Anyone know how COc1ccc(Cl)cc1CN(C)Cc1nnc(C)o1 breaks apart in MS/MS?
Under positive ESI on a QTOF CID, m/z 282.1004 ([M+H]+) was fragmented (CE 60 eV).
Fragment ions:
mz:
72.9841 89.0388 91.0539 99.0000 125.0158 155.0252
Abundance:
0.02 0.50 0.07 0.23 1.00 0.03
assignment:
- [C7H5+] [C7H7+] [C5H4Cl+] [C7H6Cl+] [C8H8ClO+]
Collision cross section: 162.1
